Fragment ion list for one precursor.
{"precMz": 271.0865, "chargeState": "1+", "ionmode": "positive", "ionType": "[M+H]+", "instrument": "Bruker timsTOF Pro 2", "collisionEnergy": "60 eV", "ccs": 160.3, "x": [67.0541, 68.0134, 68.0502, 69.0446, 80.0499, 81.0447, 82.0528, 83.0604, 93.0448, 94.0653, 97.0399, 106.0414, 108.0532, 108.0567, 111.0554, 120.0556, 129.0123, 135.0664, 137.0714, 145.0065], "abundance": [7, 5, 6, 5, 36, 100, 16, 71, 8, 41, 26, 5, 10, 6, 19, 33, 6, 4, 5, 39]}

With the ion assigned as [M+H]+, the free molecule has mass 271.0865 - 1.0073 = 270.0792.
Q: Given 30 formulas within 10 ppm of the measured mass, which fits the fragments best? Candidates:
C10H14N4O3S +2.1 ppm, 100%
C12H15ClN2O3 +7.8 ppm, 100%
C11H15N2O4P +8.4 ppm, 99%
Fragment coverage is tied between C10H14N4O3S and C12H15ClN2O3; the assignment is C10H14N4O3S (+2.1 ppm, RDBE 6).
Main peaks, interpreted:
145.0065 C4H5N2O2S+, loss of C6H10N2O
111.0554 C5H7N2O+, loss of C5H8N2O2S
94.0653 C6H8N+, loss of C4H7N3O3S
83.0604 C4H7N2+, loss of C6H8N2O3S
82.0528 C4H6N2+, loss of C6H9N2O3S
81.0447 C4H5N2+, loss of C6H10N2O3S
80.0499 C5H6N+, loss of C5H9N3O3S
Fragments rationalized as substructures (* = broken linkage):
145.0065 *S(=O)(=O)c1cnn(C)c1
83.0604 *c1cnn(C)c1
82.0528 *c1cnn(C)c1
81.0447 *c1cnn(C)c1
Candidate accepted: CC(C)c1cc(NS(=O)(=O)c2cnn(C)c2)no1, C10H14N4O3S.
